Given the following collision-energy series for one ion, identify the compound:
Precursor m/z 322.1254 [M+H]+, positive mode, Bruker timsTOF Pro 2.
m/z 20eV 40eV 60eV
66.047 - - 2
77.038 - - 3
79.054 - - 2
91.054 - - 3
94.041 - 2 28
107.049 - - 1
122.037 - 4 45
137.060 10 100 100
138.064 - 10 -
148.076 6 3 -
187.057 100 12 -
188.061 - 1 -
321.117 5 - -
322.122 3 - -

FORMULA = C17H17F2NO3
SMILES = COc1cc(CN2CCOc3ccccc32)ccc1OC(F)F
